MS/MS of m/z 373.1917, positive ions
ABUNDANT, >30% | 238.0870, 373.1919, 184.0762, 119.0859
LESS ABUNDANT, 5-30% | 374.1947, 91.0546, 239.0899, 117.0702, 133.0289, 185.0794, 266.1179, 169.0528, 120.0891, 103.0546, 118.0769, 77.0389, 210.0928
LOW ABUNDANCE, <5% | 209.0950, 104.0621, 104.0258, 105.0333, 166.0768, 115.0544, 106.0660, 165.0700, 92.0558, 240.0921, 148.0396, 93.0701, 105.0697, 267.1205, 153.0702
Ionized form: [M+H]+. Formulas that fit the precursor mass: C17H29F4O2P (+0.8 ppm), C24H24N2O2 (+1.7 ppm), C19H30FO4P (-5.8 ppm), C16H31F3N2S2 (-9.8 ppm); 72 CHNOPSFCl formulas within 10 ppm. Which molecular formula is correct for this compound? C24H24N2O2. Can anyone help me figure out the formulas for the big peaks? 238.0870 C15H12NO2+, 133.0289 C8H5O2+, 119.0859 C9H11+, 117.0702 C9H9+, 91.0546 C7H7+. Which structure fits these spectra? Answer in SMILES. Cc1ccccc1CCNC(=O)c1cccc(C(=O)N(C)c2ccccc2)c1. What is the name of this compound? N1-methyl-N3-[2-(2-methylphenyl)ethyl]-N1-phenylbenzene-1,3-dicarboxamide. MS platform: Bruker timsTOF Pro 2. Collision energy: stepped 20/40/60 eV. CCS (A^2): 192.1.
